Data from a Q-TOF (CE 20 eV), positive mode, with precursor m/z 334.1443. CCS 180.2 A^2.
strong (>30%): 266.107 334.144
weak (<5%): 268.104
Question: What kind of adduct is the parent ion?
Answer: [M+H]+
Question: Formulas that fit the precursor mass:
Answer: C13H23N3O5S (+3.5 ppm), C16H20ClN5O (+4.2 ppm), C13H23F4NO2S (-4.6 ppm), C14H24NO6P (+8.7 ppm); 53 CHNOPSFCl formulas within 10 ppm
Question: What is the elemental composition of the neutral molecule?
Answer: C16H20ClN5O
Question: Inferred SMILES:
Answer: CC(C)c1ncc(Cl)c(C(=O)N2CCCC2Cn2cccn2)n1
